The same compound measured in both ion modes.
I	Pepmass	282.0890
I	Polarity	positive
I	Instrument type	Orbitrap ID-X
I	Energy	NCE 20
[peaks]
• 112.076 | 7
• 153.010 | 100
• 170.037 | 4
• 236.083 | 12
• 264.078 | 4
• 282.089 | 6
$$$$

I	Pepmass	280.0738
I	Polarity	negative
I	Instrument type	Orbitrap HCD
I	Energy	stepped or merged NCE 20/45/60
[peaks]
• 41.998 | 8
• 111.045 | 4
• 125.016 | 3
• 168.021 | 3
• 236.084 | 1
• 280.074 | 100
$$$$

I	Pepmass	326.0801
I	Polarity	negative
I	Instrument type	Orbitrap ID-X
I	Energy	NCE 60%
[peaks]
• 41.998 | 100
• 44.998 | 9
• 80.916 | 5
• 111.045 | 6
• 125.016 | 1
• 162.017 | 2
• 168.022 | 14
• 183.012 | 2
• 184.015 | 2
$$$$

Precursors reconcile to 281.0817 from 282.0890 as [M+H]+, 281.0811 from 280.0738 as [M-H]-, 281.0819 from 326.0801 as [M+HCOO]-.
formula	C14H16ClNO3
fragments	from the [M+H]+ precursor, 264.078 C14H15ClNO2+; 236.083 C13H15ClNO+; 170.037 C8H9ClNO+; 153.010 C8H6ClO+; 112.076 C6H10NO+
smiles	Cc1ccc(C(=O)NC2CCC(C(=O)O)C2)cc1Cl
